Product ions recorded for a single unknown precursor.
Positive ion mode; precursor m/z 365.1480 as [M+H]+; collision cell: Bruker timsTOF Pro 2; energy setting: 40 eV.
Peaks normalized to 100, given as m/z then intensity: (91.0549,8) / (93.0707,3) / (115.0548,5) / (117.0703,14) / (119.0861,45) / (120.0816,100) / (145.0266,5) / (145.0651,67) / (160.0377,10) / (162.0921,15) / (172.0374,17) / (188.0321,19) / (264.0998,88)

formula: C19H19F3N2O2
smiles: CC(=O)NC(CC(=O)Nc1ccc(C(F)(F)F)cc1)c1ccc(C)cc1
